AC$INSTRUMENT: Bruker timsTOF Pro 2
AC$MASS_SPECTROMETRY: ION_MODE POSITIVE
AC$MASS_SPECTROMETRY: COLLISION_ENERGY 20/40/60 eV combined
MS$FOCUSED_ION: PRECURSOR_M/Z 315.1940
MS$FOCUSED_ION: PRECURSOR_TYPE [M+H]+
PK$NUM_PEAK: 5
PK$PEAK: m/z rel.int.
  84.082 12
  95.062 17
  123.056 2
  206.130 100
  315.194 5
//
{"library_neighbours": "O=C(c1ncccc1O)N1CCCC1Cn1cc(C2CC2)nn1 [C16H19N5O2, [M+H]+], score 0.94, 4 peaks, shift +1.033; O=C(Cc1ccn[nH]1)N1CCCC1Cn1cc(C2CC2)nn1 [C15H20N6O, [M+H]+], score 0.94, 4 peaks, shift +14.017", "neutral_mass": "314.1855", "formula": "C16H22N6O", "fragments": "206.130 C11H16N3O+; 95.062 C5H7N2+; 84.082 C5H10N+", "smiles": "Cn1nccc1CC(=O)N1CCCC1Cn1cc(C2CC2)nn1"}
